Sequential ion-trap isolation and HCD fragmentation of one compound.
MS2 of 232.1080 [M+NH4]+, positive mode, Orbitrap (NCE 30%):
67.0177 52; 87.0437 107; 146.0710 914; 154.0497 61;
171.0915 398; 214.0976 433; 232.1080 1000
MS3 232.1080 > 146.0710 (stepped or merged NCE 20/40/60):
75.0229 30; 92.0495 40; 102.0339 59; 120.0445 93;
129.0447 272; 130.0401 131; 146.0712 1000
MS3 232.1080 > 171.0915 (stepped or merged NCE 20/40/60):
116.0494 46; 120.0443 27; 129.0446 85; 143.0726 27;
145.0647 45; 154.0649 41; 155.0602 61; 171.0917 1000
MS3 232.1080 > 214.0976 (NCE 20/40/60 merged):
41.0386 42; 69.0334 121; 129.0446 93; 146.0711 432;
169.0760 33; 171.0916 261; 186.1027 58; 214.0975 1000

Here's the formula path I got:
C12H14N3O2+ -(CH3NO2)-> C11H11N2+
C12H14N3O2+ -(H2O)-> C12H12N3O+
Empirical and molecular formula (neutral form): C12H10N2O2. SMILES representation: O=C(O)c1ccc(Nc2cccnc2)cc1.
